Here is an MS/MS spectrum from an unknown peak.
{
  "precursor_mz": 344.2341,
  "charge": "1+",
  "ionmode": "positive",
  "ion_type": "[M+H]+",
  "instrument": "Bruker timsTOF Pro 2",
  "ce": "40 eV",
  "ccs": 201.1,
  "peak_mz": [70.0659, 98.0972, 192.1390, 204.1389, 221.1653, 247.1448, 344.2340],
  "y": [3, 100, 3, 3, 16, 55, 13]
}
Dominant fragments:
247.1448 C14H19N2O2+; 221.1653 C13H21N2O+; 204.1389 C13H18NO+; 192.1390 C12H18NO+; 98.0972 C6H12N+; 70.0659 C4H8N+
Which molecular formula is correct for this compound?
C20H29N3O2
Rings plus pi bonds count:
8
Tentative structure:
C1CN(C)CCC1Oc1ccc(CNC(=O)NC(C#C)C(C)C)cc1
